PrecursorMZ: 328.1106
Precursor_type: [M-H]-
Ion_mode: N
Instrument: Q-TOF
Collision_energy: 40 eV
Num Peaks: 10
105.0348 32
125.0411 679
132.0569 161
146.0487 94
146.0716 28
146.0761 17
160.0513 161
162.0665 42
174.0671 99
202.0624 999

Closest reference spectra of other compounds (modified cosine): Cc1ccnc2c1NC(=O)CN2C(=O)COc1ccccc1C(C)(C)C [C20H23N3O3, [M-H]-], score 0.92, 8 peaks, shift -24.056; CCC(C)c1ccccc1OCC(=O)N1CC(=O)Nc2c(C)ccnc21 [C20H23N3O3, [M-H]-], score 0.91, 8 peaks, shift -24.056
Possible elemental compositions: C17H16FN3O3 (+0.9 ppm), C10H22ClFN5O2P (-1.5 ppm), C13H15N9S (+2.3 ppm), C14H17F2N3O4 (-2.5 ppm), C15H16ClN7 (+7.0 ppm); 55 CHNOPSFCl formulas within 10 ppm
Which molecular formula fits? C17H16FN3O3
Precursor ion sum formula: C17H15FN3O3-
Compound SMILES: Cc1ccc(F)c(OCC(=O)N2CC(=O)Nc3c(C)ccnc32)c1
